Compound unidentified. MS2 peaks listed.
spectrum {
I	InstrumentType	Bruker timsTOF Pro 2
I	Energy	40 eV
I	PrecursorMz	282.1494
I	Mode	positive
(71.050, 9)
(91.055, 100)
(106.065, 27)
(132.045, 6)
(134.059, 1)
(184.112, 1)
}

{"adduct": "[M+H]+", "formula": "C18H19NO2", "smiles": "O=C(Nc1ccccc1Cc1ccccc1)C1CCCO1"}
